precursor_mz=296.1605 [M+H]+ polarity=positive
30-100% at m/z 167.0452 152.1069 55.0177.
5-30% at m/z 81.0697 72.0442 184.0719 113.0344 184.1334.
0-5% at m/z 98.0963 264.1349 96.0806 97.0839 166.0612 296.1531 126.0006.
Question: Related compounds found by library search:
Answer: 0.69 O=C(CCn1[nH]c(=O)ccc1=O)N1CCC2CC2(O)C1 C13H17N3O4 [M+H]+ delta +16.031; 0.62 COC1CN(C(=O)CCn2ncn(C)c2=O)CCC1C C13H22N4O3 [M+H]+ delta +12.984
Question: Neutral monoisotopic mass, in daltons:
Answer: 295.1532
Question: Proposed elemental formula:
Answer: C14H21N3O4
Question: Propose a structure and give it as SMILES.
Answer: COC1CCCC(NC(=O)CCn2cc[nH]c(=O)c2=O)C1
Question: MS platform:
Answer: Orbitrap ID-X
Question: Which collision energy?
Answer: NCE 30%
